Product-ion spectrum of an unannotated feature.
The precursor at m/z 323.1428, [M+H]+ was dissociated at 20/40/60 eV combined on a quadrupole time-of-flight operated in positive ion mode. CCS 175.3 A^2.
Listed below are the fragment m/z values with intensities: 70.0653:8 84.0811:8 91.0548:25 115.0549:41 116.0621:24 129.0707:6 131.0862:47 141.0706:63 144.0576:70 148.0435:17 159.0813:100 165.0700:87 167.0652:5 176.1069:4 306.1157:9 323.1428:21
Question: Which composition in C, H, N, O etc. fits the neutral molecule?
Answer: C16H22N2O3S
Question: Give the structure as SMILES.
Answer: Cc1ccccc1C1CC1C(=O)N1CCCC1CS(N)(=O)=O
